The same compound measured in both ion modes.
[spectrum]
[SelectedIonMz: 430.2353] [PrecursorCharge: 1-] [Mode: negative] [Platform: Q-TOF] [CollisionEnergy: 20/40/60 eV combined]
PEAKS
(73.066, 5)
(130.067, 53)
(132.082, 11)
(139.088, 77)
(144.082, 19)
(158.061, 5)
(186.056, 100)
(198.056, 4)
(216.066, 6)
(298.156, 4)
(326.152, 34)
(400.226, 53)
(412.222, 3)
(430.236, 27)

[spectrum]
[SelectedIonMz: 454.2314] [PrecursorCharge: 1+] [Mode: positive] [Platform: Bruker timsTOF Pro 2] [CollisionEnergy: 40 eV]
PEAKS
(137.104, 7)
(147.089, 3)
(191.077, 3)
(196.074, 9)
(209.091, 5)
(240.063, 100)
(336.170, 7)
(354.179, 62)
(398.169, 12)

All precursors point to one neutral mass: 431.2426 from 430.2353 as [M-H]-; 431.2422 from 454.2314 as [M+Na]+.
formula: C23H33N3O5
fragments: from the [M+Na]+ precursor, 398.169 C19H25N3NaO5+, 354.179 C18H25N3NaO3+, 240.063 C12H11NNaO3+, 196.074 C11H11NNaO+, 137.104 C6H14N2Na+
smiles: CC(C)(C)OC(=O)N1CCCCC1CNC(=O)C(=O)N1CCc2ccccc2C1CO
